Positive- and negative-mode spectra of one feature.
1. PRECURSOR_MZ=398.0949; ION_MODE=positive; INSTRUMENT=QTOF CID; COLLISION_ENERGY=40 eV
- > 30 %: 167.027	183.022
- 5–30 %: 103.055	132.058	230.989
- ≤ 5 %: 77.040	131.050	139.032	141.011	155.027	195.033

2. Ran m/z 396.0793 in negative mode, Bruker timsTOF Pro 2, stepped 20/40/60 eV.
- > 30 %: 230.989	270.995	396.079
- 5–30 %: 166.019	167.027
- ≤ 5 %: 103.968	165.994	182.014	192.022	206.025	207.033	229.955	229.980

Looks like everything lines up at 397.0876 from 398.0949 as [M+H]+, 397.0866 from 396.0793 as [M-H]- neutral.
Question: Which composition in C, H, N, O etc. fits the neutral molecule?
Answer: C17H20ClN3O4S
Question: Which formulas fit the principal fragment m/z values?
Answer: from the [M+H]+ precursor, 230.989 C9H8ClO3S+; 131.050 C9H7O+; 103.055 C8H7+
Question: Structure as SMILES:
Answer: S(=O)(=O)(Nc1nnc(CC2CCCC2)o1)c1cc(Cl)c2c(c1)CC(C)O2
